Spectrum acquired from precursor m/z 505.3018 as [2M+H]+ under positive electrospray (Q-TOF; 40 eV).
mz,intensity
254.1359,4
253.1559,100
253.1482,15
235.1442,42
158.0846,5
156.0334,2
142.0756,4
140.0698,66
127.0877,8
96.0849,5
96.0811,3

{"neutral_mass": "252.1474", "formula": "C13H20N2O3", "fragments": "253.1559 C13H21N2O3+, 235.1442 C13H19N2O2+, 140.0698 C7H10NO2+", "smiles": "CN1CCC(C(=O)N2CC(O)(C3CC3)C2)CC1=O"}
